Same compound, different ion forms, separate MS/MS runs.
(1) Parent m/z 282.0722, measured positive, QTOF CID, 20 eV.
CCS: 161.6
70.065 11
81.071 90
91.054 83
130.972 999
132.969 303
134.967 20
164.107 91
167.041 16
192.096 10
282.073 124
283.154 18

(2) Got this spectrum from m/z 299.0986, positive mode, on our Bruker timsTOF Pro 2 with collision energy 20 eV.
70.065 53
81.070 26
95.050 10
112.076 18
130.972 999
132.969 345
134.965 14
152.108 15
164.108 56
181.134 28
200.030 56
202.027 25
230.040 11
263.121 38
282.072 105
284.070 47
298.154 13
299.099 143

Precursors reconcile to 298.0915 from 282.0722 as [M+H-NH3]+; 298.0913 from 299.0986 as [M+H]+.
Q: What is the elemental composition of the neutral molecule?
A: C14H19ClN2OS
Q: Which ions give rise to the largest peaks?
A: from the [M+H]+ precursor, 282.072 C14H17ClNOS+; 200.030 C9H11ClNS+; 164.108 C10H14NO+; 130.972 C5H4ClS+; 70.065 C4H8N+
Q: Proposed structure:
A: C=CCN(Cc1ccc(Cl)s1)C(=O)CC1(N)CCC1
